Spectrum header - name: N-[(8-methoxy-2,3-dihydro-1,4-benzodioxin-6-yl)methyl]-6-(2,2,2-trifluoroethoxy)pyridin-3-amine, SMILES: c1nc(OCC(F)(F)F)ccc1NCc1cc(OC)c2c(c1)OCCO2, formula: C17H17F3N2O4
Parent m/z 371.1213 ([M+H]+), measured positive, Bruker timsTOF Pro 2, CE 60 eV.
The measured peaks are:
add_peak(77.039, 26) C6H5+
add_peak(79.055, 6) C6H7+
add_peak(91.054, 11) C7H7+
add_peak(92.026, 7) C6H4O+
add_peak(107.049, 3) C7H7O+
add_peak(108.057, 6) C7H8O+
add_peak(110.036, 2) C6H6O2+
add_peak(118.042, 2) C8H6O+
add_peak(119.049, 4) C8H7O+
add_peak(120.021, 15) C7H4O2+
add_peak(121.065, 2) C8H9O+
add_peak(123.081, 5) C8H11O+
add_peak(135.045, 5)
add_peak(136.052, 6) C8H8O2+
add_peak(138.032, 3)
add_peak(147.044, 2) C9H7O2+
add_peak(151.076, 11) C9H11O2+
add_peak(153.055, 21) C8H9O3+
add_peak(161.060, 10) C10H9O2+
add_peak(179.071, 100) C10H11O3+
Collision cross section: 188.0
